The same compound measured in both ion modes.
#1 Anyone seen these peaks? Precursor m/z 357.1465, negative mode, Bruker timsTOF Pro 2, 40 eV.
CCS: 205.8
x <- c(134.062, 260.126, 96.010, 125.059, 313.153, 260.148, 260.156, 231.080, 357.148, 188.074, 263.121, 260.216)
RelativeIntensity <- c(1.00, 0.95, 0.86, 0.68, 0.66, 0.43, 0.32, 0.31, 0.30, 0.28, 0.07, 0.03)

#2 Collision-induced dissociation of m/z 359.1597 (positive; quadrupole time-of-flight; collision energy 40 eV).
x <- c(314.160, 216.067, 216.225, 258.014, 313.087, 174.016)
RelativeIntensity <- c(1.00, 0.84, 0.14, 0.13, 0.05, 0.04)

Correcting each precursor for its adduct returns 358.1538 from 357.1465 as [M-H]-, 358.1524 from 359.1597 as [M+H]+.
formula	C19H22N2O5
fragments	from the [M-H]- precursor, 263.121 C17H15N2O-, 260.156 C15H20N2O2-, 188.074 C11H10NO2-, 134.062 C8H8NO-, 96.010 C4H2NO2-
smiles	O=C1CC(Cc2ccc(C(=O)NC3CCC(C(=O)O)CC3)cc2)C(=O)N1
name	4-{4-[(2,5-dioxopyrrolidin-3-yl)methyl]benzamido}cyclohexane-1-carboxylic acid
